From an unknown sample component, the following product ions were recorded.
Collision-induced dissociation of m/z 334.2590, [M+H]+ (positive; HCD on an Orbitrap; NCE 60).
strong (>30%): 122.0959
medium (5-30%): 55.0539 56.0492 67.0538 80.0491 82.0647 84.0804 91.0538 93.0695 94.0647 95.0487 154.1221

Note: [M+H]+ assumed; M = 334.2590 - 1.0073 = 333.2517 Da.
For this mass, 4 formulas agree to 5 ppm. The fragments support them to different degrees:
C17H35NO5 +0.6 ppm, 12%
C18H39NS2 -2.0 ppm, 12%
C18H31N5O -3.4 ppm, 100%
C18H36FNOS +4.7 ppm, 29%
C18H31N5O explains the most fragment signal, so it is taken as the formula (-3.4 ppm, 6 rings plus double bonds).
Peak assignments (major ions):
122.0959 C8H12N+, loss of C10H20N4O
94.0647 C6H8N+, loss of C12H24N4O
93.0695 C7H9+, loss of C11H23N5O
91.0538 C7H7+, loss of C11H25N5O
84.0804 C5H10N+, loss of C13H22N4O; tetrahydropyridinium (piperidine type)
80.0491 C5H6N+, loss of C13H26N4O
67.0538 C5H7+, loss of C13H25N5O
56.0492 C3H6N+, loss of C15H26N4O
55.0539 C4H7+, loss of C14H25N5O
Fragment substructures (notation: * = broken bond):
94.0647 *CN1CCC(*)CC1
84.0804 *C1CCN(*)CC1
80.0491 *C1CCN(*)CC1
67.0538 *C1CCCC1
Formula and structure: C18H31N5O; c1c(CN2CCC(NC3CCOCC3)CC2)nnn1C1CCCC1
